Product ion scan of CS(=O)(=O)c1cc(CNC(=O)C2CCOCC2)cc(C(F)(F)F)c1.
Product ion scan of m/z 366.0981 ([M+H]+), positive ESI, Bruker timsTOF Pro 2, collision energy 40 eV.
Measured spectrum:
(237.0198) 100 "C9H8F3O2S+"
(85.0655) 85 "C5H9O+"
(67.0551) 26 "C5H7+"
(158.0338) 5 "C8H5F3+"
(65.0395) 2
